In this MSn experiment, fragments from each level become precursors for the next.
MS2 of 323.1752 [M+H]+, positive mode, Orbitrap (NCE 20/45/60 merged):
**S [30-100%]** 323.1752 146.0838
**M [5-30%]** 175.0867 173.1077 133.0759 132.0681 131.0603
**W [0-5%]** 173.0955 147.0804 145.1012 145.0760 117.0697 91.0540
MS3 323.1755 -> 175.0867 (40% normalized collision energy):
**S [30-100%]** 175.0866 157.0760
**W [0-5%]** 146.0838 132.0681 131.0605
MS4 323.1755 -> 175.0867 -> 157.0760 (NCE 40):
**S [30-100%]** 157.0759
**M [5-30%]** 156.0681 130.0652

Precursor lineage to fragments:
C20H23N2O2+ -(C10H12O)-> C10H11N2O+ -(H2O)-> C10H9N2+
Proposed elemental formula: C20H22N2O2
Name: 3-indan-5-yloxy-1-(2-methylbenzimidazolyl)propan-2-ol
Write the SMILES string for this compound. Cc1nc2ccccc2n1CC(O)COc1ccc2c(c1)CCC2
